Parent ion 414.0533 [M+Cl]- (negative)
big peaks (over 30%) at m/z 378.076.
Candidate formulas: C10H16F3N3O9 (+0.1 ppm), C19H14ClN5O2 (+0.8 ppm), C17H15F6NS (+2.5 ppm), C17H10F5N5 (-4.6 ppm); 75 CHNOPSFCl formulas within 5 ppm
Give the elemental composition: C19H14ClN5O2
Exercise: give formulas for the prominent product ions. 378.076 C19H13ClN5O2-
Which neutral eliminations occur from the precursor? ClH (hydrogen chloride) to 378.076
What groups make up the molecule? amide, benzene ring, pyridine, pyrazole, aryl chloride
Top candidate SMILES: Cc1[nH]nc2ncc(C(=O)Nc3ccc(Oc4ccncc4)c(Cl)c3)cc12
Substance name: N-[3-chloro-4-(pyridin-4-yloxy)phenyl]-3-methyl-2H-pyrazolo[3,4-b]pyridine-5-carboxamide
MS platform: Orbitrap ID-X
Energy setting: 15% (normalized)
